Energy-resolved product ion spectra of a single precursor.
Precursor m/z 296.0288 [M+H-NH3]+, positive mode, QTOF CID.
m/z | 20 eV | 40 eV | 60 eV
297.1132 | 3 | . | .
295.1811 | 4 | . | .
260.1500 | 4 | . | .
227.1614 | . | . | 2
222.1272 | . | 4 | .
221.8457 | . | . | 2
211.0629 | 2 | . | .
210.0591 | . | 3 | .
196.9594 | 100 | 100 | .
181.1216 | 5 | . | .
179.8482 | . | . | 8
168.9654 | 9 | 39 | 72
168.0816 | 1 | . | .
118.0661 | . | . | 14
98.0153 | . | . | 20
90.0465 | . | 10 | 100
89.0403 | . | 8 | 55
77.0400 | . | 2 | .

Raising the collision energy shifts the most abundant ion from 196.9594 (C8H6BrO+) to 90.0465 (C7H6+).
Fragments	196.9594 C8H6BrO+; 168.9654 C7H6Br+; 118.0661 C8H8N+; 98.0153 C8H2+; 90.0465 C7H6+; 89.0403 C7H5+
Formula	C13H17BrN2O2
Smiles	Cc1c(Br)cccc1C(=O)NCC(C)(C)C(N)=O
